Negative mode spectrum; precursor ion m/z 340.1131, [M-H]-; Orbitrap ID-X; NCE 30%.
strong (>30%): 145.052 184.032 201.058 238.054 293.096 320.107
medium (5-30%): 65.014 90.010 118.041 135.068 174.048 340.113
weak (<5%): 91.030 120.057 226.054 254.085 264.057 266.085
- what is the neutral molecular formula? C16H13F2N7
- Top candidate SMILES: CCc1nn(-c2cc(Nc3c(F)cccc3F)ncn2)c(N)c1C#N
